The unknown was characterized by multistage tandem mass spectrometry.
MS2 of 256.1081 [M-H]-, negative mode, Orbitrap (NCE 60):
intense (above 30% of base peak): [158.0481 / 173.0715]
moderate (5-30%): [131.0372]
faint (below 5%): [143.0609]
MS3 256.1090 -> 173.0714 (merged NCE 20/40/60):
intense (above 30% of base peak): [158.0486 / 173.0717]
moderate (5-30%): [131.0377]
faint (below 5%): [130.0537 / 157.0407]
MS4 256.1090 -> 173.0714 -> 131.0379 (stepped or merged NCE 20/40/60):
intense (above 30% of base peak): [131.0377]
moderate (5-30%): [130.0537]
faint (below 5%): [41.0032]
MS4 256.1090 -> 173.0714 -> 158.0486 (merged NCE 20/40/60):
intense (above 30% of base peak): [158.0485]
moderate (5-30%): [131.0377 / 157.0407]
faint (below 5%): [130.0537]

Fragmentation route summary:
C14H14N3O2- -(C4H5NO)-> C10H9N2O- -(C2H4N)-> C8H5NO-
C14H14N3O2- -(C4H5NO)-> C10H9N2O- -(CH3)-> C9H6N2O-
1. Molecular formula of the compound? C14H15N3O2
2. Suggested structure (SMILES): Cn1c(=O)ccc2ccc(NC(=O)NC3CC3)cc21
